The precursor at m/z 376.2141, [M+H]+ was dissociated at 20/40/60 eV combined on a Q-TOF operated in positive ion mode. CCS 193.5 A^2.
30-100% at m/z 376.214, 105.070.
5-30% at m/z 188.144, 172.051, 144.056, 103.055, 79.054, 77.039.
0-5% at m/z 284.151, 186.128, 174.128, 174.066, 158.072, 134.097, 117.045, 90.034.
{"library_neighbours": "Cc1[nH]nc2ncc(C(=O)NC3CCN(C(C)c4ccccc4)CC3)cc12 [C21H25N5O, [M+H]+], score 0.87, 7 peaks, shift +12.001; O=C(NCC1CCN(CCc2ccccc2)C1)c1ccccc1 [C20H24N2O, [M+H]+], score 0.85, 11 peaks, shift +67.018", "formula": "C22H25N5O", "diagnostic_ions": "77.039 = phenyl", "smiles": "O=C(NCC1CCN(CCc2ccccc2)C1)c1cccc(-n2cncn2)c1"}
